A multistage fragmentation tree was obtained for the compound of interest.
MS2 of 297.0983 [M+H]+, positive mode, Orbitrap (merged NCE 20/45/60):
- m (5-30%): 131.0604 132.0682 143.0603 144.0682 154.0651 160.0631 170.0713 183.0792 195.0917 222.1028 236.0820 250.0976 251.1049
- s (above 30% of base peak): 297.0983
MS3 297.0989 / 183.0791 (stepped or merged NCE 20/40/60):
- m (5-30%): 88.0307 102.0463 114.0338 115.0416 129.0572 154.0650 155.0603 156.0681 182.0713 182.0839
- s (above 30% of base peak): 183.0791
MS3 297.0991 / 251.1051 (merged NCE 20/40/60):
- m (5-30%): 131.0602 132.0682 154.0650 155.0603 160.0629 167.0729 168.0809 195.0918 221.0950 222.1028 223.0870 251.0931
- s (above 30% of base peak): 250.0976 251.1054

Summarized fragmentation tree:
C15H13N4O3+, minus NO2 gives C15H13N3O+
Question: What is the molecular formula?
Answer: C15H12N4O3
Question: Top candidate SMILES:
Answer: Cc1cc([N+](=O)[O-])cnc1Oc1ccc(-n2cccn2)cc1
